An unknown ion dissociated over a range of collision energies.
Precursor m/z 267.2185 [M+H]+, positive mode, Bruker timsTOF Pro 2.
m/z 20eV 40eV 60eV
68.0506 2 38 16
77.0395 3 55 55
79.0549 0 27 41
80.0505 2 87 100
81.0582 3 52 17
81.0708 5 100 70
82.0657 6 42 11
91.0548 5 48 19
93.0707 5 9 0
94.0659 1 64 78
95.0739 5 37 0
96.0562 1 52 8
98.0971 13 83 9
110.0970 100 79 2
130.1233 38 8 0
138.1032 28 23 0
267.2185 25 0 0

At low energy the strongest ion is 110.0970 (C7H12N+), but at high energy 80.0505 (C5H6N+) outgrows it.
1. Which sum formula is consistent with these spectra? C14H26N4O
2. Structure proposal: c1c(C(C)NC2CCCCC2OC)nnn1CCC
3. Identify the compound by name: rac-(1R,2R)-2-methoxy-N-[1-(1-propyl-1H-1,2,3-triazol-4-yl)ethyl]cyclohexan-1-amine
